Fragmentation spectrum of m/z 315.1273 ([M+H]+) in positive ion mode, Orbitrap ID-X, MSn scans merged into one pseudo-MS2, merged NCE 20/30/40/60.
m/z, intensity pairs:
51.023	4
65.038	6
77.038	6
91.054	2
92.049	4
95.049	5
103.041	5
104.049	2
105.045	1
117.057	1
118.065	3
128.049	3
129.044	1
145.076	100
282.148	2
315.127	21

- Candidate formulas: C16H18N4OS (-0.3 ppm), C13H16F2N4O3 (+3.1 ppm), C11H18F4N4S (+3.8 ppm), C14H25Cl2FO2 (-4.9 ppm); 23 CHNOPSFCl formulas within 5 ppm
- What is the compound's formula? C16H18N4OS
- What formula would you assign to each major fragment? 145.076 C9H9N2+, 77.038 C6H5+
- Structurally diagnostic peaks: 77.038 = phenyl
- Number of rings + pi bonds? 10
- Chemotaxonomic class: Organoheterocyclic compounds / Benzimidazoles
- Elucidated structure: CCCc1cc(=O)nc(SCc2nc3ccccc3n2C)[nH]1
